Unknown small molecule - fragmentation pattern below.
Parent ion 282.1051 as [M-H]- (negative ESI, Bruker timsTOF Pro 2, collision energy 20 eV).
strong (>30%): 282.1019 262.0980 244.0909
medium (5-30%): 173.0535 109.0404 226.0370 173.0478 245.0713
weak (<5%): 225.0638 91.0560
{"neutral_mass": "283.1132", "fragments": "262.0980 C13H13FN3O2-, 245.0713 C13H10FN2O2-, 225.0638 C13H9N2O2-, 109.0404 C5H5N2O-", "neutral_losses": "FH (hydrogen fluoride) to 262.0980", "formula": "C13H15F2N3O2", "rdbe": "7", "smiles": "NC(=O)C1CN(Cc2c(F)cccc2F)CC1C(N)=O"}
